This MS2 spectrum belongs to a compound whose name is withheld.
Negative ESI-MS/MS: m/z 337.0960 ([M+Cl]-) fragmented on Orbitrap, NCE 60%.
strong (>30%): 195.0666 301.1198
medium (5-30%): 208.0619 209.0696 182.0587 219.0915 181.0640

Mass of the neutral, [M+Cl]- basis: 337.0960 - 34.9694 = 302.1266 Da
We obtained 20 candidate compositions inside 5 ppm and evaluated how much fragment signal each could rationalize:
C13H19FN2O5 -4.0 ppm, 91%
C9H15F5N6 -4.1 ppm, 100%
C17H14N6 -4.6 ppm, 100%
Equal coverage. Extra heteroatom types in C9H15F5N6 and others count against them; C17H14N6 stands (-4.6 ppm, RDBE 14).
Candidate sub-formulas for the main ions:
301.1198 C17H13N6-, loss of hydrogen chloride (ClH)
209.0696 C11H7N5-, loss of C6H7ClN
208.0619 C11H6N5-, loss of C6H8ClN
195.0666 C11H7N4-, loss of C6H7ClN2
Which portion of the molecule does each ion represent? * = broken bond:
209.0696 *Nc1cc(-c2ccccc2)nc2ncnn12
208.0619 *Nc1cc(-c2ccccc2)nc2ncnn12
195.0666 *c1cc(-c2ccccc2)nc2ncnn12
So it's c1ccc(-c2cc(NCc3cccnc3)n3ncnc3n2)cc1, which fits C17H14N6.
